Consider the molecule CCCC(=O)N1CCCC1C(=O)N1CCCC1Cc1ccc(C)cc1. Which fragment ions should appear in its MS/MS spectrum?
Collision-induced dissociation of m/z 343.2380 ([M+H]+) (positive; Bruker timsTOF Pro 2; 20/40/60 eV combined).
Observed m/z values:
(70.0668,41) C4H8N+
(105.0709,4) C8H9+
(140.1080,100) C8H14NO+
(168.1029,80) C9H14NO2+
(176.1443,22) C12H18N+
(273.1968,4) C17H25N2O+
Ion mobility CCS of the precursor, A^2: 180.8
